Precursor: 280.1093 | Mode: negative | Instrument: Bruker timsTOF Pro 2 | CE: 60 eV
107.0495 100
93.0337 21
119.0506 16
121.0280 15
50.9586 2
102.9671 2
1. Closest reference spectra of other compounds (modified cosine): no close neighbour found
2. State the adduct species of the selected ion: [M-H]-
3. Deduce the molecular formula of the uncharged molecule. C16H15N3O2
4. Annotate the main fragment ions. 121.0280 C7H5O2-; 119.0506 C8H7O-; 107.0495 C7H7O-; 93.0337 C6H5O-
5. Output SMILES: N#Cc1cccc(N2CCOC(c3cccc(O)c3)C2)n1
